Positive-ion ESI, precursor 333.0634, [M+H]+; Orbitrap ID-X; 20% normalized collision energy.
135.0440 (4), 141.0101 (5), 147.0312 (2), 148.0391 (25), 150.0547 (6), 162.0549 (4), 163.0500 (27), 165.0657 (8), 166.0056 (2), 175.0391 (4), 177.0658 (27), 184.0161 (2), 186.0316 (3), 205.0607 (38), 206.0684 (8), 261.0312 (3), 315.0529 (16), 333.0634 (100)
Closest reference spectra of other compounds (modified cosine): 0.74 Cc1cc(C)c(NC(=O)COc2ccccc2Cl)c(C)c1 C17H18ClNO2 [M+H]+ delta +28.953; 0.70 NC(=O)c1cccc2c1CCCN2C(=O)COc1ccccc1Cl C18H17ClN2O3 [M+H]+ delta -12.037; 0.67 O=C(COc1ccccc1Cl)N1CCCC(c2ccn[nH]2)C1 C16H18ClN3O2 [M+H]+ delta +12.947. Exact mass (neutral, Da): 332.0564. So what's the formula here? C16H13ClN2O4. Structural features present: amide; benzene ring; aryl chloride. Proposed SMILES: O=C(COc1cccc(Cl)c1)NN=Cc1ccc2c(c1)OCO2.
